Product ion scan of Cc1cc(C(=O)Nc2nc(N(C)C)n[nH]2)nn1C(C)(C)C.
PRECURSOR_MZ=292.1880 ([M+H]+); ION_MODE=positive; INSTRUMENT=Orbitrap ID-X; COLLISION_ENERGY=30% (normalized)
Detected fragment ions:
strong (>30%): 109.0395 127.0500 128.0928 183.1128
medium (5-30%): 148.0755 165.1023 192.0765 236.1255
